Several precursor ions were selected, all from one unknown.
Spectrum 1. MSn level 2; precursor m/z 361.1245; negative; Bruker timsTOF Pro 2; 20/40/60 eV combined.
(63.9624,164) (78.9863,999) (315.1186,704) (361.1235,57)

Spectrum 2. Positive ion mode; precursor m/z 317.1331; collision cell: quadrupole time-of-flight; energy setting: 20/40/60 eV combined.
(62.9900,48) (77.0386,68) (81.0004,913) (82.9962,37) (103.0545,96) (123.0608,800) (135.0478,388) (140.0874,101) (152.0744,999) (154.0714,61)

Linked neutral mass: 316.1263 from 361.1245 as [M+HCOO]-; 316.1258 from 317.1331 as [M+H]+
{"formula": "C14H21FN2O3S", "fragments": "from the [M+HCOO]- precursor, 315.1186 C14H20FN2O3S-, 78.9863 CH3O2S-, 63.9624 O2S-", "smiles": "Cc1ccc(CNC(=O)NC(C)CCS(C)(=O)=O)cc1F"}
